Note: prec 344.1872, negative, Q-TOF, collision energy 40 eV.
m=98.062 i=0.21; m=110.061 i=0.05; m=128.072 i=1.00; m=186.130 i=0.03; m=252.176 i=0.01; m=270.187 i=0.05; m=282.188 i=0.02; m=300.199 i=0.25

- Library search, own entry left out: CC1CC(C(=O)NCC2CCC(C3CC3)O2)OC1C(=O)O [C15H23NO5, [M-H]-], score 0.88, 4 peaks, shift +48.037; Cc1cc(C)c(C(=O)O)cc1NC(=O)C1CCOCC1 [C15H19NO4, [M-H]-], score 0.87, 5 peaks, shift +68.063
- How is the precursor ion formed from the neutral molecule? [M-H]-
- Formula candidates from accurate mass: C20H27NO4 (+1.4 ppm), C10H28FN7O3S (-3.9 ppm), C15H27F4NO3 (+5.1 ppm), C12H28FN3O7 (+9.7 ppm); 28 CHNOPSFCl formulas within 10 ppm
- Elemental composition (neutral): C20H27NO4
- Structure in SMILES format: CC1(C)CCc2ccccc2C(NC(=O)C2(C(=O)O)CCOCC2)C1
